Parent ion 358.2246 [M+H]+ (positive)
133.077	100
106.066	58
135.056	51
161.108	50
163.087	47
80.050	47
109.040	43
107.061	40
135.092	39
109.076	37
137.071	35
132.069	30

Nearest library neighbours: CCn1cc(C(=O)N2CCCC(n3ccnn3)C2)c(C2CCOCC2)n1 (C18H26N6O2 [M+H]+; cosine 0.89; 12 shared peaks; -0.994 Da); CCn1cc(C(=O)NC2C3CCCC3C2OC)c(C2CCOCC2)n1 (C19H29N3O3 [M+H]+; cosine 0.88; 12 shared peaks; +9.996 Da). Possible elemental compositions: C19H27N5O2 (+2.4 ppm), C11H31N7O4S (+4.2 ppm), C14H33FN3O4P (-5.5 ppm); 29 CHNOPSFCl formulas within 10 ppm. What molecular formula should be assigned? C19H27N5O2. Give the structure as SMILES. CCn1cc(C(=O)N2CCC(n3cc(C)cn3)C2)c(C2CCOCC2)n1. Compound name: 1-ethyl-4-[3-(4-methyl-1H-pyrazol-1-yl)pyrrolidine-1-carbonyl]-3-(oxan-4-yl)-1H-pyrazole. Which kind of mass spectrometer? Bruker timsTOF Pro 2. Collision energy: 60 eV. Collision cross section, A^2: 185.7.
